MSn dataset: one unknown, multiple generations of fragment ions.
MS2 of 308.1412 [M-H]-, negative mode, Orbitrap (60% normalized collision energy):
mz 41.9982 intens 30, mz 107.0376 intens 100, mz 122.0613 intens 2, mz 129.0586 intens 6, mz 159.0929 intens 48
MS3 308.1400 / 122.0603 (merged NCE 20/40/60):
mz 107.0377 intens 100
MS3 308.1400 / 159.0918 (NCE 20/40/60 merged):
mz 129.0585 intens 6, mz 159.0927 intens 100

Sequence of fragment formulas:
C18H18N3O2-, minus C11H10N2O gives C7H8NO-
C18H18N3O2-, minus C8H7NO2 gives C10H11N2-
{"formula": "C18H19N3O2", "name": "1-[2-(1H-indol-3-yl)ethyl]-3-(2-methoxyphenyl)urea", "smiles": "COc1ccccc1NC(=O)NCCc1c[nH]c2ccccc12"}
